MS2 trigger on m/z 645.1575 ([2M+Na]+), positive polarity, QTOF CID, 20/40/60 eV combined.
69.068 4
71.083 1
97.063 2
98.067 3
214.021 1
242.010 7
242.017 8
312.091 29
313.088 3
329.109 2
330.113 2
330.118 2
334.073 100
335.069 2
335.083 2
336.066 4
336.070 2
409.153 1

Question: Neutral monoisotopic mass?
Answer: 311.0827
Question: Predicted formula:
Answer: C14H17NO5S
Question: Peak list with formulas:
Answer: 334.073 C14H17NNaO5S+, 69.068 C5H9+
Question: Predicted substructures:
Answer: carboxylic acid, amide, sulfone, benzene ring
Question: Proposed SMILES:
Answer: CCC1(C(=O)Nc2cc(C(=O)O)cc(S(C)(=O)=O)c2)CC1
Question: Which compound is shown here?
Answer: 3-(1-ethylcyclopropaneamido)-5-methanesulfonylbenzoic acid
